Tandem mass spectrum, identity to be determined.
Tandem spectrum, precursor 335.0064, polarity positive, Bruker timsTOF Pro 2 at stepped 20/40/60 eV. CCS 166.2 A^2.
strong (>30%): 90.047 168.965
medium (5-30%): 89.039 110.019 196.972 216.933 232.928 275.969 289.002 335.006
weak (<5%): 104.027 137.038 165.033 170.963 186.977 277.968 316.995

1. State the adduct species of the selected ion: [M+H]+
2. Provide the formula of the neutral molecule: C11H15BrN2O3S
3. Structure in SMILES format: CNC(=O)C(C)NS(=O)(=O)c1ccc(Br)cc1C
4. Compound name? (2R)-2-(4-bromo-2-methylbenzenesulfonamido)-N-methylpropanamide
